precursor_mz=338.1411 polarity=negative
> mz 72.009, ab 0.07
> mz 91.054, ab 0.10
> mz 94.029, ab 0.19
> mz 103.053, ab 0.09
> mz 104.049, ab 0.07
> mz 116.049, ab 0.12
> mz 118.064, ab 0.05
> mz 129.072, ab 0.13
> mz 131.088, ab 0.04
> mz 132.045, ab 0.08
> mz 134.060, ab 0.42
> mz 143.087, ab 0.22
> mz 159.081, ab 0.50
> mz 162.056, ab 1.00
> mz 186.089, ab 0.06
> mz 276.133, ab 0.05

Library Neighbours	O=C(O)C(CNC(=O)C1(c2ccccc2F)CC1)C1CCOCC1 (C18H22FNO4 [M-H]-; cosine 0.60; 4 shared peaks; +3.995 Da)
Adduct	[M-H]-
Formula	C20H21NO4
Precursor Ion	C20H20NO4-
Fragments	162.056 C9H8NO2-, 159.081 C11H11O-, 143.087 C11H11-, 134.060 C8H8NO-, 129.072 C10H9-, 116.049 C8H6N-, 94.029 C5H4NO-, 91.054 C7H7-
Smiles	O=C(O)c1ccc(CNC(=O)C2CCC(Cc3ccccc3)O2)cc1
Name	rac-4-({[(2R,5S)-5-benzyloxolan-2-yl]formamido}methyl)benzoic acid
Instrument	Bruker timsTOF Pro 2
Collision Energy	40 eV
Ccs	194.9
